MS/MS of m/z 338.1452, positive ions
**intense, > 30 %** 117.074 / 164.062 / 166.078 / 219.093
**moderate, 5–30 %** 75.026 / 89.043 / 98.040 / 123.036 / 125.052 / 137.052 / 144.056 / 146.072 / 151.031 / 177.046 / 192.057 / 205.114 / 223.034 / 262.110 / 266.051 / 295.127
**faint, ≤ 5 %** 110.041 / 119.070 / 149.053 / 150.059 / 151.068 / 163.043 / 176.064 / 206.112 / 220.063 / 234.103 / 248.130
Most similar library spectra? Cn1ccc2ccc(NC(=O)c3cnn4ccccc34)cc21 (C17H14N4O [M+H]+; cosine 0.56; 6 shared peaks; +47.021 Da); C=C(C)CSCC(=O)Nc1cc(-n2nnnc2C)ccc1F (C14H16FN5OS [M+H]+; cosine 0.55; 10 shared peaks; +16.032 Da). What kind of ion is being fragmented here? [M+H]+. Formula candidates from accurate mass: C15H20FN5OS (+2.0 ppm), C12H24N3O6P (-7.0 ppm), C13H24ClN3O5 (-7.5 ppm), C19H22ClF2N (-8.8 ppm); 47 CHNOPSFCl formulas within 10 ppm. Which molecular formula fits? C15H20FN5OS. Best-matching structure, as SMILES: CCSC(C(=O)Nc1cc(-n2nnnc2C)ccc1F)C(C)C. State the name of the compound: 2-(ethylsulfanyl)-N-[2-fluoro-5-(5-methyl-1H-1,2,3,4-tetrazol-1-yl)phenyl]-3-methylbutanamide. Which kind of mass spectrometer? Bruker timsTOF Pro 2. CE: 40 eV. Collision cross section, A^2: 186.8.
